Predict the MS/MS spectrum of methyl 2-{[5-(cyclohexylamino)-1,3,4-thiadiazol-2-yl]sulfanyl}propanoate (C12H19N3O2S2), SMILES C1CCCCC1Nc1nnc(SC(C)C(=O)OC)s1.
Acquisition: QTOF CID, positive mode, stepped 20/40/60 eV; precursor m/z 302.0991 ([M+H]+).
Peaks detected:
mz,intensity
112.0515,5
133.9848,4
160.0007,7
166.1345,6
187.9954,8
220.0217,23
270.0737,21
302.0999,100
Ion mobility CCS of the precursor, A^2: 172.0
